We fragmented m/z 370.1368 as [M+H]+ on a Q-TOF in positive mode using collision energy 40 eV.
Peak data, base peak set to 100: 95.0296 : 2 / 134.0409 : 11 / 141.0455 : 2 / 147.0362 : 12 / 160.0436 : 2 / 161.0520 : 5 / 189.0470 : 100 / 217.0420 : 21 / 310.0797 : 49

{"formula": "C20H17F2N3O2", "smiles": "Fc1ccc(N(C(=O)c2nn(-c3ccc(F)cc3)ccc2=O)C(C)C)cc1"}
